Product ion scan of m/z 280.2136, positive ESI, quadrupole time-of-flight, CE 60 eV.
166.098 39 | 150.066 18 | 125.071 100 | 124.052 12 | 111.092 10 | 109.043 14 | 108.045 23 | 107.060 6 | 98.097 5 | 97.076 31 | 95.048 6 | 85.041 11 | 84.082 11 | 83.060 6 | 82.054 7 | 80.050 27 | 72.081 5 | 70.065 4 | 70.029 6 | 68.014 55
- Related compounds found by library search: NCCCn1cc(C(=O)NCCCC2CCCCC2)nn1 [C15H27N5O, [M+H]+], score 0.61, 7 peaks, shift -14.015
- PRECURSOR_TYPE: [M+H]+
- What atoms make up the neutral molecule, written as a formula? C14H25N5O
- Interpreted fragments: 166.098 C8H12N3O+; 150.066 C7H8N3O+; 124.052 C5H6N3O+; 97.076 C5H9N2+; 80.050 C5H6N+
- What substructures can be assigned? methoxy; tertiary amine; piperazine; pyrimidine
- What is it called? N-[2-(4-ethylpiperazin-1-yl)propyl]-6-methoxypyrimidin-4-amine
- Top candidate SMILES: C1CN(C(C)CNc2cc(OC)ncn2)CCN1CC
